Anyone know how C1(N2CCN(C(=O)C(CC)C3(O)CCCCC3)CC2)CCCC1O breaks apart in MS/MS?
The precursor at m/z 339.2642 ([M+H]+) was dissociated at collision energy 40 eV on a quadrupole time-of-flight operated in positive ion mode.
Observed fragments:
peak | Mass | abundance | assignment
:-: | :-: | :-: | :-:
1 | 79.054 | 5 | C6H7+
2 | 81.070 | 47 | C6H9+
3 | 87.092 | 5 | C4H11N2+
4 | 99.081 | 3 | C6H11O+
5 | 113.071 | 3 | C5H9N2O+
6 | 123.117 | 45 | C9H15+
7 | 153.140 | 17 | C9H17N2+
8 | 169.134 | 7 | C9H17N2O+
9 | 171.150 | 100 | C9H19N2O+
10 | 179.119 | 2 | C10H15N2O+
11 | 197.129 | 6 | C10H17N2O2+
12 | 321.255 | 8 | C19H33N2O2+
Ion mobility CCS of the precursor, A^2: 180.6
